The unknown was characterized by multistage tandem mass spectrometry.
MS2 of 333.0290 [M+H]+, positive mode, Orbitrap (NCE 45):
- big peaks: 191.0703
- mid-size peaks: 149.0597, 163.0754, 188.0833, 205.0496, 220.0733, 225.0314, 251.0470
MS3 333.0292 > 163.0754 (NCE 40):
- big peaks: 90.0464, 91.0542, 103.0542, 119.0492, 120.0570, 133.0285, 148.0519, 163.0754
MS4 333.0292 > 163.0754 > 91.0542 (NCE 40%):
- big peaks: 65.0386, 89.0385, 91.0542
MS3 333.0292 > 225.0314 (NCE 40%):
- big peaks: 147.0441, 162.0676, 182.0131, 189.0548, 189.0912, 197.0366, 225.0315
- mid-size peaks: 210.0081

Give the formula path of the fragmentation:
C14H15Cl2O5+ -(C4H4Cl2O3)-> C10H11O2+
formula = C14H14Cl2O5
class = Isocoumarins and derivatives
np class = Shikimates and Phenylpropanoids; Coumarins; Isocoumarins
smiles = COc1cc(OC)c2c(=O)oc(CC(O)C(Cl)Cl)cc2c1
name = 3-(3,3-dichloro-2-hydroxypropyl)-6,8-dimethoxyisochromen-1-one
reported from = Hamigera fusca
